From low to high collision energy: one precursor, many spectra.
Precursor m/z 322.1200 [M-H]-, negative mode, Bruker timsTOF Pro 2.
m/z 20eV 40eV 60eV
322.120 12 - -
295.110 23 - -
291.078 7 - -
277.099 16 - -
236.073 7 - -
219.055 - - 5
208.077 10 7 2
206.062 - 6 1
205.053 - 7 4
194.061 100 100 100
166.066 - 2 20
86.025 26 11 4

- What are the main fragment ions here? 295.110 C17H15N2O3-, 277.099 C17H13N2O2-, 208.077 C14H10NO-, 194.061 C13H8NO-, 166.066 C12H8N-, 86.025 C3H4NO2-
- Formula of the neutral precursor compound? C18H17N3O3
- Can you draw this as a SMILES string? CNC(=O)C(O)CNC(=O)c1ccccc1-c1ccccc1C#N
